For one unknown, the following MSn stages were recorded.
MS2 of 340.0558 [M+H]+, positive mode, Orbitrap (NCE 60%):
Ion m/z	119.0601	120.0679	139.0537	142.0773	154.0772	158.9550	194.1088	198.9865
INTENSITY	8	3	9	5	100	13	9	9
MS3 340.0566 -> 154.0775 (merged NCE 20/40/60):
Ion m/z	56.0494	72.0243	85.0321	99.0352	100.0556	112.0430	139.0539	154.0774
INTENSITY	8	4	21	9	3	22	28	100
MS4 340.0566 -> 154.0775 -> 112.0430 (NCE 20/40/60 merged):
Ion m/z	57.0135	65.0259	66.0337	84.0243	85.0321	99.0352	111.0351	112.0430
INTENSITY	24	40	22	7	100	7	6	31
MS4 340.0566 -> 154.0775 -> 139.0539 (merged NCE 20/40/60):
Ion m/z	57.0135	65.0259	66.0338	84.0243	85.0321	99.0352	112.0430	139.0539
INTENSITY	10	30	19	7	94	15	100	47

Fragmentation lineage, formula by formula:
C13H16BrFN5+ -(C6H7BrN2)-> C7H9FN3+ -(C2H4N)-> C5H5FN2+
C13H16BrFN5+ -(C6H7BrN2)-> C7H9FN3+ -(CH3)-> C6H6FN3+
1. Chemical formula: C13H15BrFN5
2. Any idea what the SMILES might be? CCc1ncnc(N2CC(Cn3cc(Br)cn3)C2)c1F
